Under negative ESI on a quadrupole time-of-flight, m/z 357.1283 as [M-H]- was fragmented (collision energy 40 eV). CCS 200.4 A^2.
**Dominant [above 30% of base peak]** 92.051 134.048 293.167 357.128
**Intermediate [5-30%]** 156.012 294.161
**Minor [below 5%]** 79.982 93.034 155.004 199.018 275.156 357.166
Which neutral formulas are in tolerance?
C19H22N2O3S (+1.3 ppm), C11H21ClF2N6O3 (+6.7 ppm), C15H18N8OS (+8.8 ppm); 92 CHNOPSFCl formulas within 10 ppm
Q: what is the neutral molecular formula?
C19H22N2O3S
Precursor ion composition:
C19H21N2O3S-
Interpreted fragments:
156.012 C6H6NO2S-; 155.004 C6H5NO2S-; 92.051 C6H6N-
SMILES:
CC1CCCc2ccccc2C1NC(=O)c1ccc(S(N)(=O)=O)cc1
